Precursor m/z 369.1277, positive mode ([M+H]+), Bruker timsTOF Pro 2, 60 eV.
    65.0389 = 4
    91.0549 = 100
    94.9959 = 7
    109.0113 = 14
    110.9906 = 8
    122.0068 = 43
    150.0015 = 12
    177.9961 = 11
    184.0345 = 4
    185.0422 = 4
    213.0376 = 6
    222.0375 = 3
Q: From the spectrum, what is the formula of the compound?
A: C20H20N2O3S
Q: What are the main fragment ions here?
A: 177.9961 C8H4NO2S+; 150.0015 C7H4NOS+; 122.0068 C6H4NS+; 91.0549 C7H7+; 65.0389 C5H5+
Q: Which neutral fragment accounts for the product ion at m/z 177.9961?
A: C12H17NO
Q: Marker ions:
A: 91.0549 = benzyl/tropylium
Q: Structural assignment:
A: O=C(NC1CCCC1OCc1ccccc1)c1ncoc1-c1cccs1
